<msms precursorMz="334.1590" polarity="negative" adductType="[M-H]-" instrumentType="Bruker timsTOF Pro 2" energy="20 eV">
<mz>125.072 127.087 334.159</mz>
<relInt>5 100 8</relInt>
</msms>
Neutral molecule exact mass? 335.1667. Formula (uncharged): C17H25N3O2S. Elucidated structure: CNC(=O)C1CCCN1C(=O)NCc1cc2c(s1)CCCCC2.
